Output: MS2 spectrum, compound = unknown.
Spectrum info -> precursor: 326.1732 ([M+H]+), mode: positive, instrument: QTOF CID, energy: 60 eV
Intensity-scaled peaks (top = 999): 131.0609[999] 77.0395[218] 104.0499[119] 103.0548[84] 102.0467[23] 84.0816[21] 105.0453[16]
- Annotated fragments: 131.0609 C8H7N2+; 77.0395 C6H5+
- Which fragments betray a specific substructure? 84.0816 = tetrahydropyridinium (piperidine type), 77.0395 = phenyl
- What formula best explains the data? C16H19N7O
- Structure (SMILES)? NC(=O)c1ncn(C2CCCN(Cc3cccc4cn[nH]c34)C2)n1
